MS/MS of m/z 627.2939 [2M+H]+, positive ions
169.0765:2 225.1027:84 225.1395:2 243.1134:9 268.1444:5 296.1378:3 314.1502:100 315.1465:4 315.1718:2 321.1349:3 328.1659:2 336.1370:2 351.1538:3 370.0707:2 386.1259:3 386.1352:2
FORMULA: C17H19N3O3
SMILES: c1cc(-n2nc(C(=O)NC(C)C(=O)O)c3c2CCC3)ccc1C
INSTRUMENT: Bruker timsTOF Pro 2
COLLISION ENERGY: 40 eV
CCS: 243.8
